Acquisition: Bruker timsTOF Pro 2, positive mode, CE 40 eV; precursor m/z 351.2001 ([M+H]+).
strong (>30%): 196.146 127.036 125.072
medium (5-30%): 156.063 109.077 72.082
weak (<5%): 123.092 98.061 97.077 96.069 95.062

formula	C18H24F2N4O
smiles	CCN1CCOC(CNCc2ccc(F)c(F)c2)C1c1cnn(C)c1
name	[(3,4-difluorophenyl)methyl]({[(2S,3S)-4-ethyl-3-(1-methyl-1H-pyrazol-4-yl)morpholin-2-yl]methyl})amine
